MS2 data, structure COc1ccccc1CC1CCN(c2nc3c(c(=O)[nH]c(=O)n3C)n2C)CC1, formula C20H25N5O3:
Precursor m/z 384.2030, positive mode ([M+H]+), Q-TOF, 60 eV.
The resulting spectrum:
83.061 23
91.055 100
93.070 12
96.056 9
121.065 72
124.051 8
137.082 15
147.081 20
151.062 8
165.078 32
167.057 10
179.057 8
181.070 10
193.072 11
194.071 31
208.084 75
231.150 11
262.131 10
311.152 19
Collision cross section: 197.3
